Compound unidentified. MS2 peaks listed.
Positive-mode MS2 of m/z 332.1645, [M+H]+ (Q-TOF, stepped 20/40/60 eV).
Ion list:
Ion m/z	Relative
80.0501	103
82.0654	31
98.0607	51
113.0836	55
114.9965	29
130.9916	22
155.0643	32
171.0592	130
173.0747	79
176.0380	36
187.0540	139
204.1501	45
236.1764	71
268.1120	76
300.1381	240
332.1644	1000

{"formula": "C14H25N3O4S", "name": "4-{[(2S,4R)-4-methoxy-2-(methoxymethyl)pyrrolidin-1-yl]sulfonyl}-1-(2-methylpropyl)-1H-imidazole", "smiles": "COCC1CC(OC)CN1S(=O)(=O)c1cn(CC(C)C)cn1"}
